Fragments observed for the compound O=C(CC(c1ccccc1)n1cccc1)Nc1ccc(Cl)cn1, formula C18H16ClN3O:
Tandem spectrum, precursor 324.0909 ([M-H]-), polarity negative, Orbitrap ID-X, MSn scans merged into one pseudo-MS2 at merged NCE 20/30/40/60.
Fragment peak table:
strong (> 30 %): 66.034, 127.007, 257.049, 324.090
medium (5–30 %): 41.998, 151.007, 152.986, 229.054
weak (≤ 5 %): 41.003, 89.999, 117.009, 127.991, 179.002
